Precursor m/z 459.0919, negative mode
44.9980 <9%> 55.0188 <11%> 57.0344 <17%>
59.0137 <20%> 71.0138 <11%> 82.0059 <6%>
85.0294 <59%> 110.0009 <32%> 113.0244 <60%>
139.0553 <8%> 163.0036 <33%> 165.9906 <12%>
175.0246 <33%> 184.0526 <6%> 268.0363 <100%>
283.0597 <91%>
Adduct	[M-H]-
Formula	C22H20O11
Precursor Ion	C22H19O11-
Fragments	283.0597 C16H11O5-, 268.0363 C15H8O5-, 113.0244 C5H5O3-
Class	Phenylpropanoids and polyketides > Flavonoids > Flavonoid glycosides
Np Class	Shikimates and Phenylpropanoids; Flavonoids; Flavones
Name	Wogonoside
Smiles	c1ccccc1-c1cc(=O)c2c(O)cc(OC3OC(C(=O)O)C(O)C(O)C3O)c(OC)c2o1
Main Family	Lamiaceae
Instrument	Orbitrap ID-X, MSn scans merged into one pseudo-MS2
Collision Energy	stepped or merged NCE 15/20/40/60
